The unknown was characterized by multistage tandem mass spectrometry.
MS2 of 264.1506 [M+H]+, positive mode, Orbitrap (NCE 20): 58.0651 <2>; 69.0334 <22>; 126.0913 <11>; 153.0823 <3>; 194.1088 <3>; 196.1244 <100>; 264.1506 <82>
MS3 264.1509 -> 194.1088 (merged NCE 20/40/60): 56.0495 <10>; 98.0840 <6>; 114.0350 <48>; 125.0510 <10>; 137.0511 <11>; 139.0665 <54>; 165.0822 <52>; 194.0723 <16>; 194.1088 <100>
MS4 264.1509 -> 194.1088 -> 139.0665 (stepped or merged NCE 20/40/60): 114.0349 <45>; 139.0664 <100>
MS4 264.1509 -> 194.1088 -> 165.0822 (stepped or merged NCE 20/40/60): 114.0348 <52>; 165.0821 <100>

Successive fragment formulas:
C14H19FN3O+ -(C4H6O)-> C10H13FN3+ -(C3H5N)-> C7H8FN2+
C14H19FN3O+ -(C4H6O)-> C10H13FN3+ -(CH3N)-> C9H10FN2+
Q: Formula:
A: C14H18FN3O
Q: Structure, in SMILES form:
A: O=C(C1CC1)N1CCCN(c2cccc(F)n2)CC1
